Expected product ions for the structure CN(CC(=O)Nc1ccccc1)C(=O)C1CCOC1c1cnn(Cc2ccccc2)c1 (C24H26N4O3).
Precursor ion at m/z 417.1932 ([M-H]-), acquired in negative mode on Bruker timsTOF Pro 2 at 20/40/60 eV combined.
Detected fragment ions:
over 30%	92.0514 [C6H6N-] 163.0877 [C9H11N2O-] 417.1934 [C24H25N4O3-]
5 to 30%	294.1257 [C17H16N3O2-] 324.1350 [C18H18N3O3-] 387.1826 [C23H23N4O2-]
up to 5%	176.0822 [C9H10N3O-] 203.0702 298.1552 [C17H20N3O2-] 399.1835 [C24H23N4O2-]
CCS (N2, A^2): 200.1
